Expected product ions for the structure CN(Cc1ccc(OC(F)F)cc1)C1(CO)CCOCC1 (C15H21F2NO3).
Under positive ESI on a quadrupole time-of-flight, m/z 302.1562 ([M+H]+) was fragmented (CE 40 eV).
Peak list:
67.0547 (23, C5H7+), 77.0387 (24, C6H5+), 79.0546 (24, C6H7+), 97.0653 (80, C6H9O+), 107.0497 (889, C7H7O+), 157.0466 (999, C8H7F2O+)
